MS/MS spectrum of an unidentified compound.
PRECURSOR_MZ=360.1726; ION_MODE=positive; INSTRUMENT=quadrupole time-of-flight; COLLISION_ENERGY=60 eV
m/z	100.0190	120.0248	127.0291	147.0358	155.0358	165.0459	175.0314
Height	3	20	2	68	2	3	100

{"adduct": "[M+H]+", "neutral_mass": "359.1645", "precursor_ion": "C19H23FN3O3+", "fragments": "175.0314 C9H4FN2O+, 147.0358 C8H4FN2+", "formula": "C19H22FN3O3", "rdbe": "10", "groups": "amide, benzene ring, piperidine, aryl fluoride", "name": "6-fluoro-7-{4-[(oxolan-2-yl)methoxy]piperidine-1-carbonyl}quinoxaline", "smiles": "O=C(c1cc2nccnc2cc1F)N1CCC(OCC2CCCO2)CC1"}
